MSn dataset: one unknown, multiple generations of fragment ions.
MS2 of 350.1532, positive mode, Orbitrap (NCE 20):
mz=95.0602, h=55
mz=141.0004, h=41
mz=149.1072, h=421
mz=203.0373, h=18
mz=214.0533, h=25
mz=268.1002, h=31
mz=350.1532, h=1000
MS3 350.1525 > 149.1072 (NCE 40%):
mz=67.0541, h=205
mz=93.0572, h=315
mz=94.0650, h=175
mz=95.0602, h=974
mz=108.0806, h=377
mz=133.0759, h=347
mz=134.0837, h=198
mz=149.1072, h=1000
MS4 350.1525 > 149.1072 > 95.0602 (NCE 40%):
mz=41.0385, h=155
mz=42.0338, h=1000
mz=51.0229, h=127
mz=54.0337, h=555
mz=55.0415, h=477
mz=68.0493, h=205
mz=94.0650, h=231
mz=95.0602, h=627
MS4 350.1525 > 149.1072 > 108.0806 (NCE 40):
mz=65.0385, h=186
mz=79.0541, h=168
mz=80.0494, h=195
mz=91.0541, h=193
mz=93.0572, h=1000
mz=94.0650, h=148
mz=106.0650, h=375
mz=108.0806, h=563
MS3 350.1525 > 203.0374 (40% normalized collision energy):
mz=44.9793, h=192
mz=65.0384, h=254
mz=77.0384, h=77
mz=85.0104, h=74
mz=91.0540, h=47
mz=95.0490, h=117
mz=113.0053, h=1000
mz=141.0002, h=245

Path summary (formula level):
C17H24N3O3S+ -(C8H11NO3S)-> C9H13N2+ -(C4H6)-> C5H7N2+
C17H24N3O3S+ -(C8H11NO3S)-> C9H13N2+ -(C2H3N)-> C7H10N+
ADDUCT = [M+H]+
FORMULA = C17H23N3O3S
SMILES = c1cccc(S(=O)(=O)N2CCCC(c3cnn(C)c3)C2)c1OCC
